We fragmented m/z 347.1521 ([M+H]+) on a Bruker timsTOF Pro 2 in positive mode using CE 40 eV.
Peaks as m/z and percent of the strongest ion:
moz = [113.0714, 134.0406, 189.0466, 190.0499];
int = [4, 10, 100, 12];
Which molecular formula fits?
C17H19FN4O3
Functional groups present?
amide; carbamate; benzene ring; piperazine; pyrazole; aryl fluoride
Proposed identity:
ethyl 4-[5-(4-fluorophenyl)-1H-pyrazole-3-carbonyl]piperazine-1-carboxylate
Structure, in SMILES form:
CCOC(=O)N1CCN(C(=O)c2cc(-c3ccc(F)cc3)[nH]n2)CC1
